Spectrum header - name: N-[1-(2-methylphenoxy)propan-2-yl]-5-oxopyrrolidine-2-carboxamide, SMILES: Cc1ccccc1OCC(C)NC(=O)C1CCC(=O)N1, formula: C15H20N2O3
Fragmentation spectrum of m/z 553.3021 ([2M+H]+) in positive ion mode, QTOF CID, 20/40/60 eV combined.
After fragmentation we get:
[84.046] 8 "C4H6NO+", [86.060] 37 "C4H8NO+", [169.097] 71 "C8H13N2O2+", [277.154] 100 "C15H21N2O3+"
CCS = 225.7
